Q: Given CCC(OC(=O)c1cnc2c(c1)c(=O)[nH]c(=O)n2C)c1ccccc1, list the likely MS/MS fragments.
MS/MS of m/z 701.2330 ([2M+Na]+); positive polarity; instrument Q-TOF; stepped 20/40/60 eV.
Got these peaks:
- LARGE: 362.111 [C18H17N3NaO4+],244.033 [C9H7N3NaO4+]
- MEDIUM: 119.086 [C9H11+]
- SMALL: 91.055 [C7H7+],222.054
CCS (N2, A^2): 239.8
